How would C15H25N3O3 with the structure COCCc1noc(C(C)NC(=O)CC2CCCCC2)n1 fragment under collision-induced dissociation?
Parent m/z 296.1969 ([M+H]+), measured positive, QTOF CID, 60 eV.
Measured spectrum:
mass/charge | Abund | ion
:-: | :-: | :-:
68.048 | 6 | C4H6N+
69.069 | 48 | C5H9+
79.053 | 5 | C6H7+
81.068 | 10 | C6H9+
83.085 | 86 | C6H11+
84.044 | 36 | C4H6NO+
97.040 | 41 | C4H5N2O+
97.102 | 100 | C7H13+
103.086 | 5 | 
106.062 | 5 | 
Ion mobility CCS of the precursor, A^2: 172.0
